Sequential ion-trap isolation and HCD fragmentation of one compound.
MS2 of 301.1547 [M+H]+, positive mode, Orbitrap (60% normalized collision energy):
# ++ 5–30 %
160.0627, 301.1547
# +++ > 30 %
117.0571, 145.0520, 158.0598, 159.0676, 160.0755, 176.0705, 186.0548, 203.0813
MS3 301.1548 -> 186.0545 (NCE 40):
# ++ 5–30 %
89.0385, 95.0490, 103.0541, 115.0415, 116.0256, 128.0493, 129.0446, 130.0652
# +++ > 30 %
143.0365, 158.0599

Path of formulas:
C17H21N2O3+ -(C6H13NO)-> C11H8NO2+
{"formula": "C17H20N2O3", "smiles": "COc1ccc2nccc(C(=O)NCC3CCOCC3)c2c1"}
